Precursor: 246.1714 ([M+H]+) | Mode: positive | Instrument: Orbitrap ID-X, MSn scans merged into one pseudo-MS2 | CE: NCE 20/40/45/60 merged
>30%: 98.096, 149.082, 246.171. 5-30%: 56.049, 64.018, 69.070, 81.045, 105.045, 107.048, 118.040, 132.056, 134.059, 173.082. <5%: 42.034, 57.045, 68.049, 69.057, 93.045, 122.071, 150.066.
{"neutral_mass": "245.1640", "precursor_ion": "C13H20N5+", "fragments": "149.082 C7H9N4+, 118.040 C6H4N3+, 98.096 C6H12N+", "formula": "C13H19N5", "rdbe": "7", "groups": "secondary amine; piperidine; pyrimidine", "smiles": "c1c[nH]c2ncnc(N(C)C3CNCCC3C)c12"}
